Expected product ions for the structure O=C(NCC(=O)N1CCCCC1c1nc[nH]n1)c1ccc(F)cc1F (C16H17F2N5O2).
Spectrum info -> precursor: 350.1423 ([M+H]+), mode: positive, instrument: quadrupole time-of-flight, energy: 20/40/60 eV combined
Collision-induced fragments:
m/z 70.041 (I=5)
m/z 84.082 (I=35)
m/z 113.021 (I=6)
m/z 136.088 (I=2)
m/z 141.016 (I=72)
m/z 153.115 (I=100)
m/z 170.042 (I=7)
m/z 198.037 (I=5)
m/z 350.143 (I=5)
